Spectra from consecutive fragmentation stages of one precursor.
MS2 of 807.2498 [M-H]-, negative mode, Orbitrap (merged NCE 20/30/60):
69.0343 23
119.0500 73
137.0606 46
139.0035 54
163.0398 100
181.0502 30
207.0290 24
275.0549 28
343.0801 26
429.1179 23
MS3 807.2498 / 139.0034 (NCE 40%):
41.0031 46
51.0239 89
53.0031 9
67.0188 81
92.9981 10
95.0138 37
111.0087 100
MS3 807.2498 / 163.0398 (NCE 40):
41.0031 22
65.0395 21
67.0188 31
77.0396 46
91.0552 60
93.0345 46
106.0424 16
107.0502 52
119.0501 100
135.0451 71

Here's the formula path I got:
C41H43O17-, minus C35H40O13 gives C6H3O4-
C41H43O17-, minus C32H36O14 gives C9H7O3-
Question: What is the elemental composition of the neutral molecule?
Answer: C41H44O17
Question: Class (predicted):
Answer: Prenol lipids / Terpene glycosides
Question: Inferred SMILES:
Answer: O=C(C=Cc1ccccc1)OCC=C1C(OC2OC(CO)C(O)C(O)C2O)OC=C(C(=O)OCCc2ccc(O)c(O)c2)C1CC(=O)OCCc1ccc(O)c(O)c1
